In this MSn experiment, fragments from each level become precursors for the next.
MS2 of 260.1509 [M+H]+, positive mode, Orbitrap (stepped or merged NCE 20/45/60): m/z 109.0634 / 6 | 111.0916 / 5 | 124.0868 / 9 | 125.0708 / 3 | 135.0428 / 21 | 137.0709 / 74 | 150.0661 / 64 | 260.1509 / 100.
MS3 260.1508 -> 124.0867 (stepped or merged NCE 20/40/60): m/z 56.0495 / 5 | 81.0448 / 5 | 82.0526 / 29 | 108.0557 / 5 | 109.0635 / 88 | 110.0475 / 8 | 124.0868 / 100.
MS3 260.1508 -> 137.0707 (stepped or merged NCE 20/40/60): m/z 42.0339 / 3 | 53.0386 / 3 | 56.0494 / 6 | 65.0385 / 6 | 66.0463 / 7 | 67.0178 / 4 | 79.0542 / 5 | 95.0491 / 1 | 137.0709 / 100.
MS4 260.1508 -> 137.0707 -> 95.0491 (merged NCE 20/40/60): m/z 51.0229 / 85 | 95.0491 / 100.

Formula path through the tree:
C13H18N5O+ -(C7H8N2O)-> C6H10N3+
C13H18N5O+ -(C6H9N3)-> C7H9N2O+ -(CH2N2)-> C6H7O+
- Formula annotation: C13H17N5O
- Any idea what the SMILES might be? CNc1ccc(NC(=O)c2c(C)nn(C)c2C)cn1
